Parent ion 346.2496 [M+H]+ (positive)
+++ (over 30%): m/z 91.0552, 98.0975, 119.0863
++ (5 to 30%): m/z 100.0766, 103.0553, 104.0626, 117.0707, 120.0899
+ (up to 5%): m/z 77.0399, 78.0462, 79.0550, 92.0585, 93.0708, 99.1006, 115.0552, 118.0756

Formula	C20H31N3O2
Fragments	119.0863 C9H11+, 117.0707 C9H9+, 104.0626 C8H8+, 103.0553 C8H7+, 100.0766 C5H10NO+, 98.0975 C6H12N+, 91.0552 C7H7+, 77.0399 C6H5+
Diagnostic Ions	100.0766 = methylene-morpholinium, 91.0552 = benzyl/tropylium, 77.0399 = phenyl
Smiles	C1CN(C(=O)NCc2ccc(C)cc2C)CCC1CN1CCOCC1
Instrument	Bruker timsTOF Pro 2
Collision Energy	60 eV
Ccs	178.3
